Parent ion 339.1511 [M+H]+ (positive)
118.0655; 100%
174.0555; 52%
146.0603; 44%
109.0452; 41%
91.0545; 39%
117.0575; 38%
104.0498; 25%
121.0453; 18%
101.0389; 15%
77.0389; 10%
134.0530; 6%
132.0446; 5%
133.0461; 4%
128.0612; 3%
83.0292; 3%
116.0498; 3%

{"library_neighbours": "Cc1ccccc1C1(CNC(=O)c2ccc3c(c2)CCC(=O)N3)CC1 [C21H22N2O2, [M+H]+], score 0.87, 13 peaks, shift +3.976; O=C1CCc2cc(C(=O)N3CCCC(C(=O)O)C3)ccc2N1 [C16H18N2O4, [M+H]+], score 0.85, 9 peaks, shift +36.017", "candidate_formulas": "C20H19FN2O2 (+2.3 ppm), C12H20F6N2O2 (+2.7 ppm), C17H20F6 (-9.2 ppm); 53 CHNOPSFCl formulas within 10 ppm", "formula": "C20H19FN2O2", "diagnostic_ions": "109.0452 = fluorobenzyl; 91.0545 = benzyl/tropylium; 77.0389 = phenyl", "smiles": "C1Cc2cc(C(=O)NCC3(c4ccc(F)cc4)CC3)ccc2NC1=O", "instrument": "Bruker timsTOF Pro 2", "collision_energy": "60 eV", "ccs": "185.2"}
